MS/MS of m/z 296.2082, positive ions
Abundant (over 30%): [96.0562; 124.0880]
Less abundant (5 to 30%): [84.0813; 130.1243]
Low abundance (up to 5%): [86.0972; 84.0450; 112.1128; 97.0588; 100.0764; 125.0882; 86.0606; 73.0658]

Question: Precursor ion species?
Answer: [M+H]+
Question: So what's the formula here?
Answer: C14H25N5O2
Question: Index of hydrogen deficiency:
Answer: 5
Question: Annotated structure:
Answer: CCC1CN(C(=O)NCc2nn(CC)nc2C)CCCO1
Question: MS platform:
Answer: Bruker timsTOF Pro 2
Question: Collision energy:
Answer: 60 eV
Question: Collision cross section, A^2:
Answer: 173.3
